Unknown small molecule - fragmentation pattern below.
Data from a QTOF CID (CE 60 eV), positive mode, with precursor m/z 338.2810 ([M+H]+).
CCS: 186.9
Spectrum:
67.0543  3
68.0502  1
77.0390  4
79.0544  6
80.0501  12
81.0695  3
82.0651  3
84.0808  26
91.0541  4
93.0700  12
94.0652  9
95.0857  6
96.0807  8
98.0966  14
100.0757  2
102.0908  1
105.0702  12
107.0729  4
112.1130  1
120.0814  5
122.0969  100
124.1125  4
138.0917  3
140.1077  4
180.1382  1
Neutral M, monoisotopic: 337.2729. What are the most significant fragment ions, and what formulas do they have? 122.0969 C8H12N+; 98.0966 C6H12N+; 84.0808 C5H10N+. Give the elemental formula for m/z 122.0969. C8H12N+. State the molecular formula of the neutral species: C19H35N3O2. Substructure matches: amide; secondary amine; tertiary amine; piperidine; morpholine; pyrrolidine. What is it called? 1-{2-[(2,6-dimethylmorpholin-4-yl)methyl]pyrrolidin-1-yl}-3-(piperidin-4-yl)propan-1-one. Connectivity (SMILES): C1(CCC(=O)N2CCCC2CN2CC(C)OC(C)C2)CCNCC1.
